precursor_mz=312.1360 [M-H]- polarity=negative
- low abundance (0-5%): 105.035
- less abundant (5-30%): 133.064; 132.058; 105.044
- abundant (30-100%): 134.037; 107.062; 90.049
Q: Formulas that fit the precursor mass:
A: C17H19N3O3 (+2.0 ppm), C14H23ClF3NO (+4.0 ppm), C11H21F2N3O5 (-5.3 ppm); 35 CHNOPSFCl formulas within 10 ppm
Q: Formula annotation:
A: C17H19N3O3
Q: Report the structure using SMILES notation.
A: c12c(C(=O)NCCc3cccc(C(=O)OC)c3)n[nH]c1CCC2
Q: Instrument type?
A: Bruker timsTOF Pro 2
Q: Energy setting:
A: 60 eV
Q: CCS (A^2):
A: 178.0
